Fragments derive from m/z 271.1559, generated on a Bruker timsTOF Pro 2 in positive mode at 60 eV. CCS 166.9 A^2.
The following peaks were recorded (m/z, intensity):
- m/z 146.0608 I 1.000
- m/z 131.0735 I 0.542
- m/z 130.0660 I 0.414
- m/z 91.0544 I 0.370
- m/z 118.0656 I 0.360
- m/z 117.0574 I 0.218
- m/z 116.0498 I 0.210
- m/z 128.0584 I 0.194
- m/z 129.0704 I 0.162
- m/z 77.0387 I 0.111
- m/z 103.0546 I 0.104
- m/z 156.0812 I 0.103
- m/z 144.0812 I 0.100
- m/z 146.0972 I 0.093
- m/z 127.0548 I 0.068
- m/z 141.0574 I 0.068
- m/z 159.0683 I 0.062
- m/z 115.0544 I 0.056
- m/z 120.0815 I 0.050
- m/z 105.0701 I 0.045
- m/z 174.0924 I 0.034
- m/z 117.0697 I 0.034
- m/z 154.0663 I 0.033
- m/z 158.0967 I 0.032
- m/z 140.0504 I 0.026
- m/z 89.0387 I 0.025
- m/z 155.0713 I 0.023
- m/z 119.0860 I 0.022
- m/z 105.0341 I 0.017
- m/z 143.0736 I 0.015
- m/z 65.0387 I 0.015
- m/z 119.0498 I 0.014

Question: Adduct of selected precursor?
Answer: [M+H]+
Question: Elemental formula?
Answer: C15H18N4O
Question: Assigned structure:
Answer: Cc1cccc2c1N(C(=O)CCn1cncn1)CCC2
Question: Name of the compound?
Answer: 1-(8-methyl-1,2,3,4-tetrahydroquinolin-1-yl)-3-(1H-1,2,4-triazol-1-yl)propan-1-one
